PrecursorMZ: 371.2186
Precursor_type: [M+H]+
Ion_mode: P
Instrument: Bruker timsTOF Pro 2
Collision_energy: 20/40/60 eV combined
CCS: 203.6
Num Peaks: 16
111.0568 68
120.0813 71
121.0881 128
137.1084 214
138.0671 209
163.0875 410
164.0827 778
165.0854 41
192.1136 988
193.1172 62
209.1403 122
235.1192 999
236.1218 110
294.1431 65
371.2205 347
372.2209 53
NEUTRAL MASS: 370.2117
FORMULA: C19H26N6O2
RDBE: 10
GROUPS: aniline nitrogen, urea, pyridine, piperidine
SMILES: n1ccn(C)c(=O)c1N1CCCC(NC(=O)NCc2cc(C)nc(C)c2)C1
